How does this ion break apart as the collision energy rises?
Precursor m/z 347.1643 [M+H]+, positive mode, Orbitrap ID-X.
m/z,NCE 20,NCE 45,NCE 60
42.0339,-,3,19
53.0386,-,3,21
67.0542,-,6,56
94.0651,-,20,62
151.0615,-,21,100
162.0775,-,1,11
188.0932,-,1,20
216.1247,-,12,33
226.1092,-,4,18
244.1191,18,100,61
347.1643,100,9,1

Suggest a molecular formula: C16H22N6OS
SMILES: n1(C)ncc2c(N3CCCC(C(=O)N4CCSCC4)C3)ncnc21
What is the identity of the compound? 4-(1-{1-methyl-1H-pyrazolo[3,4-d]pyrimidin-4-yl}piperidine-3-carbonyl)thiomorpholine
